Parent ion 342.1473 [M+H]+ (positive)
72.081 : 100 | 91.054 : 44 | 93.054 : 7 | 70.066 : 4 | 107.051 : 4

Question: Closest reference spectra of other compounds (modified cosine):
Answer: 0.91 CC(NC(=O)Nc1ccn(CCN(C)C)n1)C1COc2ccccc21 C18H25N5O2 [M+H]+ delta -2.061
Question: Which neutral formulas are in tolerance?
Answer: C16H24FN3S2 (+1.3 ppm), C15H23N3O4S (-2.6 ppm), C13H22F3N3O2S (+4.5 ppm), C9H21FN7O4P (+6.9 ppm), C10H20F5N3O4 (+7.7 ppm); 54 CHNOPSFCl formulas within 10 ppm
Question: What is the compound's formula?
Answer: C15H23N3O4S
Question: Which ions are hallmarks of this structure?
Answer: 91.054 = benzyl/tropylium; 72.081 = valine immonium
Question: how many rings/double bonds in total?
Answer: 6
Question: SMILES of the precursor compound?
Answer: C(C)(=O)NC(C(=O)NCc1cccc(S(=O)(=O)NC)c1)C(C)C
Question: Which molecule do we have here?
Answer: 2-acetamido-3-methyl-N-{[3-(methylsulfamoyl)phenyl]methyl}butanamide
Question: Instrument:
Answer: Bruker timsTOF Pro 2
Question: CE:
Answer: 60 eV
Question: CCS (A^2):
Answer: 176.2
